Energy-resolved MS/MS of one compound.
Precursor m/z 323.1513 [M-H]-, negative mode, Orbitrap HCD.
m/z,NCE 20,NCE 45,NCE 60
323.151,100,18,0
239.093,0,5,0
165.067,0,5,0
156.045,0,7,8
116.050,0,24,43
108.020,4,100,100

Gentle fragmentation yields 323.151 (C18H19N4O2-) as the main ion, while stronger fragmentation makes 108.020 (C4H2N3O-) the main ion.
FORMULA: C18H20N4O2
SMILES: O=C(Cn1ccc2ccccc21)Nc1cnn(C2CCOCC2)c1
